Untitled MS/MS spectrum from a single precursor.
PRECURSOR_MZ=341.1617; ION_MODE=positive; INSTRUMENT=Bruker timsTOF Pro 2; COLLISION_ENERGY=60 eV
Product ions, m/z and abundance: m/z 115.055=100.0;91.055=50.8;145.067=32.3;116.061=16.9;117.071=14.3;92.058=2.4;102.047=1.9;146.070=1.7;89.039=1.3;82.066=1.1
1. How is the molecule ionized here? [M+H]+
2. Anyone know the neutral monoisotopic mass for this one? 340.1535
3. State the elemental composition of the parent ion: C18H21N4O3+
4. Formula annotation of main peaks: 145.067 C10H9O+, 115.055 C9H7+, 91.055 C7H7+
5. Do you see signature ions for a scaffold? 91.055 = benzyl/tropylium
6. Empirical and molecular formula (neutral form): C18H20N4O3
7. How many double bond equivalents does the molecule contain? 11
8. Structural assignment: c1cc(C(=O)NC2CC(C(=O)O)CC2n2ccnn2)ccc1C1CC1
